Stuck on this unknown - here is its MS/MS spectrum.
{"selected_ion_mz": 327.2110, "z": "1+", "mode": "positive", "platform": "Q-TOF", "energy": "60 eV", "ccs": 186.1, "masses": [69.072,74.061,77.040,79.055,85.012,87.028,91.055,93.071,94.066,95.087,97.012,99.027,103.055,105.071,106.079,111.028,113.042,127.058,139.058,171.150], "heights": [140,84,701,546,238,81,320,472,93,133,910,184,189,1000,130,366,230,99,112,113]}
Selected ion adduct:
[M+H]+
Uncharged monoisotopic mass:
326.2028
Give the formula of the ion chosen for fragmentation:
C17H31N2O2S+
Propose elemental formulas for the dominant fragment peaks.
111.028 C6H7S+; 105.071 C8H9+; 97.012 C5H5S+; 93.071 C7H9+; 91.055 C7H7+; 85.012 C4H5S+; 79.055 C6H7+; 77.040 C6H5+
Assignment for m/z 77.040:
C6H5+
Lost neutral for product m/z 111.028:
C11H24N2O2
Which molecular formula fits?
C17H30N2O2S
Sum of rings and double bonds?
4
Present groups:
urea, thioether
Identify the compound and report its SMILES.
O=C(NCCC1CCCCC1)NC1CCOC2(CCSC2)C1
